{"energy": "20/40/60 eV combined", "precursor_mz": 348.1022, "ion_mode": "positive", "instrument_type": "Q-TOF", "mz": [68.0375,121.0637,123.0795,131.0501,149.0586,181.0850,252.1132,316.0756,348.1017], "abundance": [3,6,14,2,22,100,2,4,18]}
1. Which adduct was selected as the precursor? [M+H]+
2. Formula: C16H17N3O4S
3. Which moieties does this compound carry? ester; methoxy; sulfonamide; benzene ring; imidazole
4. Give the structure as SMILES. C=Cc1ccc(S(=O)(=O)Nc2nc3n(c2C(=O)OC)CCC3)cc1
